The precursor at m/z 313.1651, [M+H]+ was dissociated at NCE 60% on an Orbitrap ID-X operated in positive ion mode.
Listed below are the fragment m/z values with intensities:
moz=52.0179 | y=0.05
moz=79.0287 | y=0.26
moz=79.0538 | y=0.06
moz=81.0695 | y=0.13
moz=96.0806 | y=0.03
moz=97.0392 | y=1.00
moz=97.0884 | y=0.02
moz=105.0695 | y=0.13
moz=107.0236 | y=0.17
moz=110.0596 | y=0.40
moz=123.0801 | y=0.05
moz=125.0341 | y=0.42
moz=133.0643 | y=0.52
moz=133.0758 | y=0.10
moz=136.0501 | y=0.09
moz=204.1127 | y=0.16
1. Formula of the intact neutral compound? C17H20N4O2
2. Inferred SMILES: n1ccnc(C(=O)N2CCC(COc3ccncc3C)CC2)c1
